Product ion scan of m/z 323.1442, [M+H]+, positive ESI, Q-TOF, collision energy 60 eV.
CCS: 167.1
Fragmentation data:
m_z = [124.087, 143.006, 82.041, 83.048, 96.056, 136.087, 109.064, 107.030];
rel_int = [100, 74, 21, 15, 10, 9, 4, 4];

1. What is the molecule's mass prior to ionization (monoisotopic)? 322.1361
2. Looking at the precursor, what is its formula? C16H21ClFN4+
3. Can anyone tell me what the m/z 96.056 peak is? C4H6N3+
4. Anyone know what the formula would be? C16H20ClFN4
5. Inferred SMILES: CCC(NCc1nnc2n1CCCC2)c1cccc(Cl)c1F
